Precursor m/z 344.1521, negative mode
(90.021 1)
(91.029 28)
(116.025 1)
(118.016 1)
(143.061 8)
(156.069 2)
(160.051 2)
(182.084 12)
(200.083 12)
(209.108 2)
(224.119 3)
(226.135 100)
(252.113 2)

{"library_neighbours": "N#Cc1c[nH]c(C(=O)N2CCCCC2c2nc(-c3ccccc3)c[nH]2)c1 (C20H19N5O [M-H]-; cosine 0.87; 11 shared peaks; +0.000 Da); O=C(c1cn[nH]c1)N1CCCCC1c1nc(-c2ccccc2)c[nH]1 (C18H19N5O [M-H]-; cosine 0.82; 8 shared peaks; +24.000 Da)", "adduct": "[M-H]-", "neutral_mass": "345.1590", "candidate_formulas": "C9H24FN7O4S (-0.2 ppm), C14H24ClF4N3 (-0.3 ppm), C20H19N5O (+1.2 ppm); 47 CHNOPSFCl formulas within 10 ppm", "formula": "C20H19N5O", "groups": "amide, nitrile, benzene ring, piperidine, imidazole", "smiles": "N#Cc1cc(C(=O)N2CCCCC2c2nc(-c3ccccc3)c[nH]2)c[nH]1", "name": "4-[2-(4-phenyl-1H-imidazol-2-yl)piperidine-1-carbonyl]-1H-pyrrole-2-carbonitrile", "instrument": "Bruker timsTOF Pro 2", "collision_energy": "40 eV", "ccs": "203.6"}
